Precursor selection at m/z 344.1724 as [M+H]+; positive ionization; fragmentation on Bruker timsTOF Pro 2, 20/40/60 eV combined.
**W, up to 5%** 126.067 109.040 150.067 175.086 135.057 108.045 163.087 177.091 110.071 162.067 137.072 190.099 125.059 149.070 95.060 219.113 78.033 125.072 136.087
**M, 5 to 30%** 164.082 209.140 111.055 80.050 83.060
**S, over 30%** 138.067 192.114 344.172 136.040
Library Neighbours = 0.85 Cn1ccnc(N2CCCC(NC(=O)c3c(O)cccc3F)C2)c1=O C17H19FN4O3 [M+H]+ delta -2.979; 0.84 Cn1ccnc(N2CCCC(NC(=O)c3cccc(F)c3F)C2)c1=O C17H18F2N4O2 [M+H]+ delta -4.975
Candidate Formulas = C11H27Cl2N7O (-0.8 ppm), C17H21N5O3 (+2.0 ppm), C14H28ClF2N3S (-2.7 ppm), C17H24ClF2N3 (+7.1 ppm), C10H26FN7OS2 (+7.9 ppm); 42 CHNOPSFCl formulas within 10 ppm
Formula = C17H21N5O3
Fragments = 209.140 C10H17N4O+, 192.114 C10H14N3O+, 164.082 C8H10N3O+, 138.067 C6H8N3O+, 136.040 C7H6NO2+, 111.055 C5H7N2O+, 83.060 C4H7N2+, 80.050 C5H6N+
Name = 2-hydroxy-4-methyl-N-[1-(4-methyl-3-oxo-3,4-dihydropyrazin-2-yl)piperidin-4-yl]pyridine-3-carboxamide
Smiles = Cc1ccnc(O)c1C(=O)NC1CCN(c2nccn(C)c2=O)CC1
